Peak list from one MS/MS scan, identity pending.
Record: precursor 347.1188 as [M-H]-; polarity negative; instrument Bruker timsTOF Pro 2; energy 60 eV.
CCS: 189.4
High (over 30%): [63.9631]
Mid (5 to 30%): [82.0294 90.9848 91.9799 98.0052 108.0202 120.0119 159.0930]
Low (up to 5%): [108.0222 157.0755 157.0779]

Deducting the [M-H]- adduct from the precursor gives 347.1188 + 1.0073 = 348.1261 Da.
Formula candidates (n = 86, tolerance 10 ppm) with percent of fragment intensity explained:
C16H20N4O3S +1.3 ppm, 100%
C13H21FN4O4S -1.9 ppm, 100%
C10H21N8O2PS +4.3 ppm, 100%
Tied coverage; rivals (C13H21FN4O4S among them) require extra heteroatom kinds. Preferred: C16H20N4O3S, +1.3 ppm, RDBE 9.
Main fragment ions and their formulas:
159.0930 C10H11N2-, loss of C6H8N2O3S
120.0119 C3H6NO2S-, loss of C13H13N3O
108.0202 C4H2N3O-, loss of C12H17NO2S
91.9799 CH2NO2S-, loss of C15H17N3O
90.9848 C2H3O2S-, loss of C14H16N4O
82.0294 C4H4NO-, loss of C12H15N3O2S
63.9631 O2S-, loss of C16H19N4O
Verdict: N-[1-(2,4-dimethylphenyl)-1H-pyrazol-4-yl]-2-(1,1-dioxo-1lambda6,2-thiazolidin-2-yl)acetamide, formula C16H20N4O3S, SMILES C1CCS(=O)(=O)N1CC(=O)Nc1cnn(-c2ccc(C)cc2C)c1.
